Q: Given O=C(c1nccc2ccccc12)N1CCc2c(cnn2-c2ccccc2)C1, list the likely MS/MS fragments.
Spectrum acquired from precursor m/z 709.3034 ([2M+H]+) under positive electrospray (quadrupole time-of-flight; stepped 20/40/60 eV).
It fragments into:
171.091   0.03 (C11H11N2+)
183.092   0.15 (C12H11N2+)
185.070   0.08 (C11H9N2O+)
355.155   1.00 (C22H19N4O+)
